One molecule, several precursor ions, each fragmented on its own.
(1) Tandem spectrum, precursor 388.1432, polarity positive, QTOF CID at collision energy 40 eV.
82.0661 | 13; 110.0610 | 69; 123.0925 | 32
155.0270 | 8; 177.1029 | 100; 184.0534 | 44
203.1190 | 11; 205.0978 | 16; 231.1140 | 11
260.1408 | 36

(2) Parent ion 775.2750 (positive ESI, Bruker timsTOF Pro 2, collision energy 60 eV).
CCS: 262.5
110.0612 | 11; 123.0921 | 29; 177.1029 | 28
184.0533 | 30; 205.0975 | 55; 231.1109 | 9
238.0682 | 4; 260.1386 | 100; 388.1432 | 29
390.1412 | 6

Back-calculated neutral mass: 387.1359 from 388.1432 as [M+H]+; 387.1339 from 775.2750 as [2M+H]+.
- State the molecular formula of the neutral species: C20H22ClN3O3
- Determine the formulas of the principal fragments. from the [M+H]+ precursor, 205.0978 C11H13N2O2+, 184.0534 C9H11ClNO+, 177.1029 C10H13N2O+, 123.0925 C7H11N2+, 110.0610 C6H8NO+
- Can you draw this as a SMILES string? CCN(C(=O)C1CC(=O)N(CCOc2ccccc2Cl)C1)c1cccnc1
